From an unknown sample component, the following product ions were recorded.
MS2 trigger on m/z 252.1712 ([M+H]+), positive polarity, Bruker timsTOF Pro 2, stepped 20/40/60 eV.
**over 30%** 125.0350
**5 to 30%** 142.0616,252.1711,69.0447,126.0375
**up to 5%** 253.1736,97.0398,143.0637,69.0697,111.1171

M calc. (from [M+H]+): 252.1712 - 1.0073 = 251.1639 Da
Against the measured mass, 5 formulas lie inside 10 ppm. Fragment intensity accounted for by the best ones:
C13H21N3O2 +2.2 ppm, 91%
C11H26NO3P -4.4 ppm, 86%
C12H26ClNO2 -5.1 ppm, 64%
C8H22ClN7 +5.6 ppm, 84%
m/z 69.0447 fits C3H5N2+ from C13H21N3O2 but has no sub-formula in C11H26NO3P.
Fragment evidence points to C13H21N3O2; deviation +2.2 ppm, 5 rings plus double bonds.
MS2 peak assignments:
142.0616 C5H8N3O2+, loss of C8H14
125.0350 C5H5N2O2+, loss of C8H17N
69.0447 C3H5N2+, loss of C10H17NO2
Fragment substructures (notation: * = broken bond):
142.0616 *NC(=O)c1cn(C)c(=O)[nH]1
125.0350 *C(=O)c1cn(C)c(=O)[nH]1
It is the C13H21N3O2 compound drawn as Cn1cc(C(=O)NC2CCC(C)(C)CC2)[nH]c1=O.
